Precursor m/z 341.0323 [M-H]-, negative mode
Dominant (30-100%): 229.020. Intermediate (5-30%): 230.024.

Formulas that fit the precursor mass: C11H6N10O2S (0.0 ppm), C13H9F3N4O2S (-0.7 ppm), C10H16ClN2O7P (+3.5 ppm), C8H16ClFO11 (+8.9 ppm); 123 CHNOPSFCl formulas within 10 ppm
What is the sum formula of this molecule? C13H9F3N4O2S
SMILES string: Cc1cc2c(=O)[nH]c(-c3cnc(OCC(F)(F)F)cn3)nc2s1
Q: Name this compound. 6-methyl-2-[5-(2,2,2-trifluoroethoxy)pyrazin-2-yl]-3H,4H-thieno[2,3-d]pyrimidin-4-one
Instrument: Bruker timsTOF Pro 2
CE: 40 eV
CCS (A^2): 177.8
